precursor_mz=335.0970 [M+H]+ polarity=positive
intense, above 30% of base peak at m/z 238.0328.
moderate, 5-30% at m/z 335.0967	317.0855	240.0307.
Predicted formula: C18H14N4OS
SMILES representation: c1ccc(C(=O)Nc2ccn(C)n2)c(Sc2ccccc2C#N)c1
Which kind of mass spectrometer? Bruker timsTOF Pro 2
Energy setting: 20 eV
Collision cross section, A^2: 175.3
